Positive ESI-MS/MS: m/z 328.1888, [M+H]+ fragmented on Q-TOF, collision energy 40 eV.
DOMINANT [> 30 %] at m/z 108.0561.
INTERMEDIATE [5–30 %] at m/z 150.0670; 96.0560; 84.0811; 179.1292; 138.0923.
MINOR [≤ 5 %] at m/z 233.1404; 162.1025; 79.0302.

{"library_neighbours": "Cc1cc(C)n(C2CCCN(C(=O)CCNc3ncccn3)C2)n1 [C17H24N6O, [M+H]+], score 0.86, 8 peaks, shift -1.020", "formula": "C16H21N7O", "groups": "amide; piperidine; pyrimidine", "smiles": "O=C(CCNc1ncccn1)N1CCC(Nc2cccnn2)CC1"}
